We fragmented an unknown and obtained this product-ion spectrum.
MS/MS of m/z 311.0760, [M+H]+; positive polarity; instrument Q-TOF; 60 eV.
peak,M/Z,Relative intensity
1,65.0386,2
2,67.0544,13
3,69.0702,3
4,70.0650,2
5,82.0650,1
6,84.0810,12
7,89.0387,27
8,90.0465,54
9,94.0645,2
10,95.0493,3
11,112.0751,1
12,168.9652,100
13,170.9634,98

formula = C14H19BrN2O
groups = amide; primary amine; benzene ring; aryl bromide
smiles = CN(Cc1ccccc1Br)C(=O)C1CCCC1N
